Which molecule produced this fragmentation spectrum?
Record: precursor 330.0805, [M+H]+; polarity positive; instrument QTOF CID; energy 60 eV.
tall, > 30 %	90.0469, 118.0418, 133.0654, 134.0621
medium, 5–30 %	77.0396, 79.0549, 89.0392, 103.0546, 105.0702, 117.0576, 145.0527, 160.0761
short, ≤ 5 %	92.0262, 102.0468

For [M+H]+ the neutral molecule weighs 330.0805 - 1.0073 = 329.0732.
formula_candidates=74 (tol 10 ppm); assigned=C17H15NO4S; error=+3.2 ppm; rdbe=11
What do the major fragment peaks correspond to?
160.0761 C10H10NO+, loss of C7H6O3S
145.0527 C9H7NO+, loss of C8H9O3S
117.0576 C8H7N+, loss of C9H9O4S
90.0469 C7H6+, loss of C10H10NO4S
89.0392 C7H5+, loss of C10H11NO4S
79.0549 C6H7+, loss of C11H9NO4S
77.0396 C6H5+, loss of C11H11NO4S; phenyl
Substructure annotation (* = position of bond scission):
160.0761 *Cc1coc(-c2ccc(*)cc2)n1
145.0527 *c1ccc(-c2nc(*)co2)cc1
79.0549 *c1ccccc1
77.0396 *c1ccccc1
Formula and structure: C17H15NO4S; COc1ccc(-c2nc(CS(=O)(=O)c3ccccc3)co2)cc1
